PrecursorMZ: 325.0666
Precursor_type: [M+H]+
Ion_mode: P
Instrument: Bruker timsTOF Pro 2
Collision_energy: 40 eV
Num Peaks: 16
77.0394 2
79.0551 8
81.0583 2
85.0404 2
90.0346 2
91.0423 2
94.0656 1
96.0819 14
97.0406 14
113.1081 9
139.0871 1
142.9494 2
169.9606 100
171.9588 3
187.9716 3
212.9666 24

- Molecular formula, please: C13H17BrN4O
- Tentative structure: NC12CCC1CN(C(=O)NCc1ccc(Br)cn1)C2
